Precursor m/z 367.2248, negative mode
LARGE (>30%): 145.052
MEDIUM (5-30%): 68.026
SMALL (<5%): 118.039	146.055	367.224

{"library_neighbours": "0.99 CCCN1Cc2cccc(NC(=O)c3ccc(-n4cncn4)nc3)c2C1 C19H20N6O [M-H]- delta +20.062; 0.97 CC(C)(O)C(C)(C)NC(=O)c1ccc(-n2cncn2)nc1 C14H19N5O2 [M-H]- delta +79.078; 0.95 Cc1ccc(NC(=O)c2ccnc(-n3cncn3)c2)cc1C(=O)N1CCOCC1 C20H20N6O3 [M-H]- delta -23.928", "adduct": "[M-H]-", "formula": "C20H28N6O", "groups": "amide; tertiary amine; pyridine; piperidine", "smiles": "O=C(NCC1(N2CCCCC2)CCCCC1)c1ccnc(-n2cncn2)c1", "name": "N-{[1-(piperidin-1-yl)cyclohexyl]methyl}-2-(1H-1,2,4-triazol-1-yl)pyridine-4-carboxamide", "instrument": "Bruker timsTOF Pro 2", "collision_energy": "40 eV", "ccs": "196.7"}
